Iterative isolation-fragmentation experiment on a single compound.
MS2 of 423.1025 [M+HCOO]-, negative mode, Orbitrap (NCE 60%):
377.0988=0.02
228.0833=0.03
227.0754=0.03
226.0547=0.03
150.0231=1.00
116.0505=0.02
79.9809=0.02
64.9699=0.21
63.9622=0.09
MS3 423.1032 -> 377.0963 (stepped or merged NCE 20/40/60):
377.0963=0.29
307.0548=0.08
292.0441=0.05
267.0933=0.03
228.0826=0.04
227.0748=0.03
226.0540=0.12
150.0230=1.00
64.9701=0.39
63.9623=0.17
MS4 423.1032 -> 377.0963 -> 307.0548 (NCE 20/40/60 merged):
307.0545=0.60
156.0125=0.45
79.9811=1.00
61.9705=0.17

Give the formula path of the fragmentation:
C19H20FN2O6S- -(CH2O2)-> C18H18FN2O4S- -(CH7FO2)-> C17H11N2O2S-
Predicted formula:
C18H19FN2O4S
2D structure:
C1OCCC1NS(=O)(=O)c1cccc(C(=O)Nc2ccc(F)c(C)c2)c1
